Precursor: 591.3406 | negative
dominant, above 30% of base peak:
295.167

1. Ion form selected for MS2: [2M-H]-
2. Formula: C15H24N2O4
3. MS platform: Bruker timsTOF Pro 2
4. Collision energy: 20 eV
5. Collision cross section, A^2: 241.2
